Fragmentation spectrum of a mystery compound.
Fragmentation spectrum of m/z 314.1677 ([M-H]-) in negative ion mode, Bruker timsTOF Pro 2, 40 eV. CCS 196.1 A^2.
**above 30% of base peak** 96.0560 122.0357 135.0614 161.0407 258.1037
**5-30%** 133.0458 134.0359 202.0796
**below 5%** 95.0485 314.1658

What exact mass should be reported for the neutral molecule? 315.1747. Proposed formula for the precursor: C18H21FN3O-. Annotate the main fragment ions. 161.0407 C10H6FO-; 135.0614 C9H8F-; 133.0458 C9H6F-; 122.0357 C5H4N3O-; 96.0560 C4H6N3-. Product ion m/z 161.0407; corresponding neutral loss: C8H15N3. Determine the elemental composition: C18H22FN3O. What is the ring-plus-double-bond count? 9. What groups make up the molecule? amide, benzene ring, pyrazole, aryl fluoride. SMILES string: C1(C(=O)Nc2cc(C)nn2C(C)(C)C)CC1c1ccc(F)cc1.
